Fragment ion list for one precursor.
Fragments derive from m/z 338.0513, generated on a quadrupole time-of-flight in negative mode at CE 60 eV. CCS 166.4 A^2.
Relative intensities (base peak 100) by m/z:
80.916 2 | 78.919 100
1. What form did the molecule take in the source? [M-H]-
2. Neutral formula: C14H18BrN3O2
3. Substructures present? amide; pyridine; aryl bromide
4. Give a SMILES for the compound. NC(=O)CC1(NC(=O)c2ccncc2Br)CCCCC1
5. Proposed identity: 3-bromo-N-[1-(carbamoylmethyl)cyclohexyl]pyridine-4-carboxamide
